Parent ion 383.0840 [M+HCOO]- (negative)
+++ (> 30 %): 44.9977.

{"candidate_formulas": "C13H22O6S2 (0.0 ppm), C16H19ClN2O2S (+0.7 ppm), C11H16F2N4O4S (-0.7 ppm), C10H14F3N6O2P (-3.0 ppm), C8H17F3N4O5S (-4.1 ppm); 53 CHNOPSFCl formulas within 5 ppm", "formula": "C16H19ClN2O2S", "precursor_ion": "C17H20ClN2O4S-", "smiles": "COC(C)(CNC(=O)NCc1cccs1)c1cccc(Cl)c1", "instrument": "Orbitrap ID-X", "collision_energy": "60% (normalized)"}
